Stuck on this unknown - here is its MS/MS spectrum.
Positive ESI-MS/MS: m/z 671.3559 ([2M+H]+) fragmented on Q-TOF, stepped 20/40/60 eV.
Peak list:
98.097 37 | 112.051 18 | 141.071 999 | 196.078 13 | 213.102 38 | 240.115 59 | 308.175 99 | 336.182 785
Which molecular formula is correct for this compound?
C19H21N5O
Which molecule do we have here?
N-cyclopentyl-N-[(naphthalen-1-yl)methyl]-2-(1H-1,2,3,4-tetrazol-1-yl)acetamide
Propose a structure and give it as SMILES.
O=C(Cn1cnnn1)N(Cc1cccc2ccccc12)C1CCCC1
